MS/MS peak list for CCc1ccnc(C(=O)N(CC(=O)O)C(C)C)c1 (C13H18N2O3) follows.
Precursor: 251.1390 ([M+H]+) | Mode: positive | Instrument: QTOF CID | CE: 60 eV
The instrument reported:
strong (>30%): 77.0385 [C6H5+] 79.0540 106.0655 [C7H8N+]
medium (5-30%): 66.0467
weak (<5%): 78.0333 [C5H4N+]
Ion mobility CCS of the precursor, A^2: 157.1
